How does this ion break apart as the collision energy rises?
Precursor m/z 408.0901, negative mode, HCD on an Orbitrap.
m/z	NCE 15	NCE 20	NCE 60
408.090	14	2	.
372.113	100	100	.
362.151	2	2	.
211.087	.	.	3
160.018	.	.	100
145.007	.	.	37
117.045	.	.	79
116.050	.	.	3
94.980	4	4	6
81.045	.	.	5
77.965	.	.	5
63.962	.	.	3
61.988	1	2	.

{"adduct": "[M+Cl]-", "fragments": "372.113 C17H18N5O3S-, 117.045 C7H5N2-", "formula": "C17H19N5O3S", "smiles": "Cn1cnc(S(=O)(=O)N2CCC(C(=O)Nc3cccc(C#N)c3)CC2)c1"}
